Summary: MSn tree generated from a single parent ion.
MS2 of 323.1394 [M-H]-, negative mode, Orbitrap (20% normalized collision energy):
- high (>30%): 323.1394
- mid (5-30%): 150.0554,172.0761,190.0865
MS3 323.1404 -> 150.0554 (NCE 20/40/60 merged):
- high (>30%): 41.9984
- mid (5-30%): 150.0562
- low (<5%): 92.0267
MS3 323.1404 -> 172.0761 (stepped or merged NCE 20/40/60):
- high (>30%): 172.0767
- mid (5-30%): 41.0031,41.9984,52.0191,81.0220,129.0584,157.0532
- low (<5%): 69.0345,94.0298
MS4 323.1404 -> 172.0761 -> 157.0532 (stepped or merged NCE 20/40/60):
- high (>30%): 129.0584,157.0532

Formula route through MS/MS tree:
C19H19N2O3- -(C11H11NO)-> C8H8NO2-
C19H19N2O3- -(C8H9NO2)-> C11H10NO- -(CH3)-> C10H7NO-
Determine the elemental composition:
C19H20N2O3
Name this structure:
rac-3-methoxy-N-[(2R,3S)-6-oxo-2-phenylpiperidin-3-yl]benzamide
What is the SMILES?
C1CC(=O)NC(c2ccccc2)C1NC(=O)c1cccc(OC)c1
